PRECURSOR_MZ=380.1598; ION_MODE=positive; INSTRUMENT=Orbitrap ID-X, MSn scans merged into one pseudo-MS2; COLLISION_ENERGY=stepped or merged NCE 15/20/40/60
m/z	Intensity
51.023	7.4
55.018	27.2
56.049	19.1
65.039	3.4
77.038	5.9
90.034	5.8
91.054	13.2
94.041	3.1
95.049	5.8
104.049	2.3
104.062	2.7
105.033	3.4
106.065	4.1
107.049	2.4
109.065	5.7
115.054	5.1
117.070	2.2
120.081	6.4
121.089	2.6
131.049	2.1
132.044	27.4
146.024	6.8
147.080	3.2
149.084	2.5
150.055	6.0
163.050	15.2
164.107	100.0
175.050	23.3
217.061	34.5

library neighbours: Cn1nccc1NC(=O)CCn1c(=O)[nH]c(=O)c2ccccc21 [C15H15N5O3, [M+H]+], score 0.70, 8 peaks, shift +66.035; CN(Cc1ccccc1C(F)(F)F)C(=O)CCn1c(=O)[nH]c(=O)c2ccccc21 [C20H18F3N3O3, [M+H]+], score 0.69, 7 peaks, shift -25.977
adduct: [M+H]+
formula: C21H21N3O4
precursor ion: C21H22N3O4+
fragments: 217.061 C11H9N2O3+, 175.050 C9H7N2O2+, 164.107 C10H14NO+, 132.044 C8H6NO+, 55.018 C3H3O+
smiles: COc1cccc(C2(NC(=O)CCn3c(=O)[nH]c(=O)c4ccccc43)CC2)c1
